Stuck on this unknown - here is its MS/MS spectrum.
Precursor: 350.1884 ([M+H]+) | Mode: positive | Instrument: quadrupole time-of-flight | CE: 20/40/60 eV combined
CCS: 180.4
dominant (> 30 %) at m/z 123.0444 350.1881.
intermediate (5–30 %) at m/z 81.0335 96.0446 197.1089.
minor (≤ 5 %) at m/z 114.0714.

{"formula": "C18H24FN3O3", "smiles": "Cc1cc(CN2CC(F)CC2CN(C)C(=O)c2cc(C)oc2C)on1"}
